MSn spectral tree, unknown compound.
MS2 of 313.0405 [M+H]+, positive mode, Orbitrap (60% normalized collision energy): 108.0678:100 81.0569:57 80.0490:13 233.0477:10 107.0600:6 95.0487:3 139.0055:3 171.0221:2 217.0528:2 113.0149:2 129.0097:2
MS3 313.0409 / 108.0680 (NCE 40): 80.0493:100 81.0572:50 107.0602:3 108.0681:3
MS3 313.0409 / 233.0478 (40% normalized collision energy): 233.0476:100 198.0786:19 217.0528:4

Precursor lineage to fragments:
C13H14ClN2O3S+, minus C7H6ClO3S gives C6H8N2+
Q: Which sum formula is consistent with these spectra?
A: C13H13ClN2O3S
Q: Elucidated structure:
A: COc1ccc(Cl)cc1S(=O)(=O)Nc1ccnc(C)c1
